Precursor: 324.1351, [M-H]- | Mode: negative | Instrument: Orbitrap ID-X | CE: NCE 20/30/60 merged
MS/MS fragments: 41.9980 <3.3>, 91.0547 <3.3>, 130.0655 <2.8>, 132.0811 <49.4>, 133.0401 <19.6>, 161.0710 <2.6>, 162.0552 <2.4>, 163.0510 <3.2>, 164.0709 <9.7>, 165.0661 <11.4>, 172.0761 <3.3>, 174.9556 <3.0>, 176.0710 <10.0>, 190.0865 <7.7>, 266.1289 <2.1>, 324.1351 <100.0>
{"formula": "C18H19N3O3", "smiles": "c1ccc(CNC(=O)C2COCC(=O)N2Cc2ccccc2)nc1"}
